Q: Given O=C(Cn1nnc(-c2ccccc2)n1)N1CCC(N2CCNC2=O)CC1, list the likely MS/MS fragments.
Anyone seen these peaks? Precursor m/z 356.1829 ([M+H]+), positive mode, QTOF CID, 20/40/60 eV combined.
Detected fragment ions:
**high, above 30% of base peak** 82.066 [C5H8N+]	87.056 [C3H7N2O+]	125.072 [C6H9N2O+]	153.103 [C8H13N2O+]	328.177
**mid, 5-30%** 70.030 [C3H4NO+]	77.038 [C6H5+]	104.051 [C7H6N+]	108.082 [C7H10N+]	120.083 [C8H10N+]	139.088 [C7H11N2O+]	158.097	163.092	168.078 [C7H10N3O2+]	168.114 [C8H14N3O+]	194.130 [C10H16N3O+]	196.109 [C9H14N3O2+]	225.135	356.180
